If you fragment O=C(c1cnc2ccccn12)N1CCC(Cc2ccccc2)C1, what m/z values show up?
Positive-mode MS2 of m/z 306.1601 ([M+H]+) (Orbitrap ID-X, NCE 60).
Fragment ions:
```text
(91.054; 0.59) "C7H7+"
(96.044; 0.57) "C5H6NO+"
(117.070; 0.24) "C9H9+"
(119.060; 0.96) "C7H7N2+"
(145.040; 0.10) "C8H5N2O+"
(147.055; 0.27) "C8H7N2O+"
(174.066; 1.00) "C9H8N3O+"
(214.098; 0.10) "C12H12N3O+"
```
